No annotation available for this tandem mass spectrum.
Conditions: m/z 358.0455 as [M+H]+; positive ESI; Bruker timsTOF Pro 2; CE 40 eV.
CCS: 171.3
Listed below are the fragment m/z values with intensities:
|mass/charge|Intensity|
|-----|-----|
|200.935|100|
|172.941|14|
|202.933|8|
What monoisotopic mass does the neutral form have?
357.0376
Write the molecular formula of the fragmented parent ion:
C15H18BrFNO3+
Assign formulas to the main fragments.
200.935 C7H3BrFO+, 172.941 C6H3BrF+
Formula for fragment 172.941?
C6H3BrF+
Which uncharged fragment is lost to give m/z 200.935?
C8H15NO2
Elemental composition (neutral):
C15H17BrFNO3
Number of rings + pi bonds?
7
Functional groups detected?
carboxylic acid; amide; benzene ring; piperidine; aryl fluoride; aryl bromide
Which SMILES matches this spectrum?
C(=O)(c1ccc(Br)c(F)c1)N1CCCC(CCC(=O)O)C1
Compound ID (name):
3-[1-(4-bromo-3-fluorobenzoyl)piperidin-3-yl]propanoic acid
